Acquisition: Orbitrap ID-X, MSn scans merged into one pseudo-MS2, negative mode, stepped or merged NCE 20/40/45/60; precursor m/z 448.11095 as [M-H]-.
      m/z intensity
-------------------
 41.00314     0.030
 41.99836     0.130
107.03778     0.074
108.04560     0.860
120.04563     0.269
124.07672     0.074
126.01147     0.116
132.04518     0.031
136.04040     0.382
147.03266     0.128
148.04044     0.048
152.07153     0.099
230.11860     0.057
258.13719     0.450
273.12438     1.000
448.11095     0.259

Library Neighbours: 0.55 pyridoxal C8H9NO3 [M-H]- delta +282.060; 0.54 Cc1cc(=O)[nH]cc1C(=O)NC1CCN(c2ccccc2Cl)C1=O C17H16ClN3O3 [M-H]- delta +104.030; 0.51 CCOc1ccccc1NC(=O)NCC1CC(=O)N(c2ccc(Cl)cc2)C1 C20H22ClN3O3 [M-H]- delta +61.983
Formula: C21H24ClN3O4S
Smiles: CCC1CC(C(=O)Nc2ccc(C)c(S(=O)(=O)Nc3ccc(Cl)cc3)c2)CC(=O)N1
